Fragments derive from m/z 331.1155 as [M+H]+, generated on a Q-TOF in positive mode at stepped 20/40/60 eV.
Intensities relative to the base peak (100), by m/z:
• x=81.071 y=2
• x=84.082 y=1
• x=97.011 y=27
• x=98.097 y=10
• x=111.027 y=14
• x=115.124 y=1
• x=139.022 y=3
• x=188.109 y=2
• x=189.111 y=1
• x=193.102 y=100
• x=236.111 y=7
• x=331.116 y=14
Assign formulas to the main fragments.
193.102 C7H17N2O2S+, 111.027 C6H7S+, 97.011 C5H5S+
Which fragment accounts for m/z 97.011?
C5H5S+
Candidate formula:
C14H22N2O3S2
Elucidated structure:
CS(=O)(=O)NCC1CCCCN1C(=O)CCc1ccsc1
